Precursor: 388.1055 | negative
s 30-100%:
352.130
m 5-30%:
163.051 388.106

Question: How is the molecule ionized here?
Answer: [M+Cl]-
Question: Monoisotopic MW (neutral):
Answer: 353.1376
Question: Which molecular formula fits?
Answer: C19H19N3O4
Question: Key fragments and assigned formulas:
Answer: 352.130 C19H18N3O4-, 163.051 C8H7N2O2-
Question: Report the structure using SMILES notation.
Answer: COc1cccc(N2CC(NC(=O)c3cccc(C(N)=O)c3)CC2=O)c1
Question: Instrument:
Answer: Orbitrap ID-X
Question: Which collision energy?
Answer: NCE 20%
